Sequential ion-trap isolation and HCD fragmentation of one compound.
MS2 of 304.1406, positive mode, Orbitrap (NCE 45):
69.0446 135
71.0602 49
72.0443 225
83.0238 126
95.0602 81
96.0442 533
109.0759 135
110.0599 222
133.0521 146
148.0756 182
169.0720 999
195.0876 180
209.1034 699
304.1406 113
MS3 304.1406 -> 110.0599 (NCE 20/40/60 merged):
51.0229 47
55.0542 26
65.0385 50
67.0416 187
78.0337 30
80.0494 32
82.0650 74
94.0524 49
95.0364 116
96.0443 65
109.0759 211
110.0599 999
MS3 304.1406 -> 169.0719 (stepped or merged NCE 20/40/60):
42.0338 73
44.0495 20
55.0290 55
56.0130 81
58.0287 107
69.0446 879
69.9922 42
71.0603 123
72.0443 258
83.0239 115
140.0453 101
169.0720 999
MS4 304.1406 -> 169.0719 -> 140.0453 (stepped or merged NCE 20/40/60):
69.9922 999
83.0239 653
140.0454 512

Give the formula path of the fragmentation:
C14H18N5O3+ -(C8H10N4O2)-> C6H8NO+
C14H18N5O3+ -(C8H9NO)-> C6H9N4O2+ -(CH3N)-> C5H6N3O2+
- Precursor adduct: [M+H]+
- Formula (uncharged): C14H17N5O3
- SMILES: COc1nc(OC)nc(N2CC(COc3cccnc3)C2)n1
